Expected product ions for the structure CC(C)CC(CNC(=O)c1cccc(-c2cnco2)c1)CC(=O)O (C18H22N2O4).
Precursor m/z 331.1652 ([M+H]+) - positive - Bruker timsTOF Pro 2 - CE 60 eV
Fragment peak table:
LARGE: 89.039 | MEDIUM: 116.050 117.034 144.045 172.041
CCS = 183.6
